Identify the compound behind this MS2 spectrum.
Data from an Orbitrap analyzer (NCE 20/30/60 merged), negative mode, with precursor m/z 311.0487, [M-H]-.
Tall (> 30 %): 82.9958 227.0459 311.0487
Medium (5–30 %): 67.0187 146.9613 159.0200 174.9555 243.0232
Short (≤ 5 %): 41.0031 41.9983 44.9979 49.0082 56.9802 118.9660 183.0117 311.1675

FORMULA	C16H12N2O3S
GROUPS	amide; benzene ring; furan; thiophene
SMILES	N(C(=O)c1cccs1)c1ccc(NC(=O)c2ccco2)cc1
